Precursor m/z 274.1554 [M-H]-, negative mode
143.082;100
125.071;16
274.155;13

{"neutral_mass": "275.1634", "formula": "C15H21N3O2", "fragments": "143.082 C6H11N2O2-; 125.071 C6H9N2O-", "smiles": "O=C(CC1CNCC1O)NCc1cncc2c1CCC2", "instrument": "Orbitrap ID-X", "collision_energy": "NCE 30"}
